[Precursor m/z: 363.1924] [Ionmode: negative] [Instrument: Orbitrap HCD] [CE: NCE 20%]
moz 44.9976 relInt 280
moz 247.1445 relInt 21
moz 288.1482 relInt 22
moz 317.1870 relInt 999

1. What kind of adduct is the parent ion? [M+HCOO]-
2. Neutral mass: 318.1943
3. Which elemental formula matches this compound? C18H26N2O3
4. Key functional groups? amide; benzene ring; piperidine
5. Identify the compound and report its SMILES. C(CC)C(=O)N1CCC(C(=O)Nc2ccc(OCC)cc2)CC1
6. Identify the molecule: 1-butanoyl-N-(4-ethoxyphenyl)piperidine-4-carboxamide
